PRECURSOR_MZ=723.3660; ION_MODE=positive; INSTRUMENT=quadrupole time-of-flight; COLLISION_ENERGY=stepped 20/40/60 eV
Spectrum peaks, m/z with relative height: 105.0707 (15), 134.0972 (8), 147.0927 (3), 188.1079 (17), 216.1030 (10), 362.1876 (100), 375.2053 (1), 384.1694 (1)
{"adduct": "[2M+H]+", "formula": "C22H23N3O2", "groups": "lactam, benzene ring", "smiles": "CCc1ccc(-c2noc(C3CC(=O)N(CCc4ccccc4)C3)n2)cc1"}
